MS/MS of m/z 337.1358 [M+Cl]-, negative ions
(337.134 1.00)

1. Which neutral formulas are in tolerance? C14H26N2O3S (0.0 ppm), C15H19FN6 (+2.9 ppm), C9H21F3N6O2 (-4.7 ppm); 9 CHNOPSFCl formulas within 5 ppm
2. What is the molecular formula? C14H26N2O3S
3. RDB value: 3
4. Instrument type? Orbitrap ID-X
5. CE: NCE 20%
